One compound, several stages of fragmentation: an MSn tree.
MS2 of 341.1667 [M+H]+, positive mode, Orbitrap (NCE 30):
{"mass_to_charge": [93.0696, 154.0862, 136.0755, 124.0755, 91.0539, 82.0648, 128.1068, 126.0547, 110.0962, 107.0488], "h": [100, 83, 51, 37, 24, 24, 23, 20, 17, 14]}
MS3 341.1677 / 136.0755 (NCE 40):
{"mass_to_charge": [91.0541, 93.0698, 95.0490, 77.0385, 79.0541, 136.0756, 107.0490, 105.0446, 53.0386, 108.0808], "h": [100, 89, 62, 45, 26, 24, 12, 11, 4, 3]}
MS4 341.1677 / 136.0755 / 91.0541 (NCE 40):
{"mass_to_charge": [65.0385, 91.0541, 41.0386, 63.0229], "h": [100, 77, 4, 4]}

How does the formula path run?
C17H23F2N2O3+, minus C9H13F2NO2 gives C8H10NO+, minus CH3NO gives C7H7+
formula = C17H22F2N2O3
name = N-[1-(2,4-difluorophenoxy)propan-2-yl]-1-oxa-7-azaspiro[3.5]nonane-7-carboxamide
smiles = CC(COc1ccc(F)cc1F)NC(=O)N1CCC2(CCO2)CC1
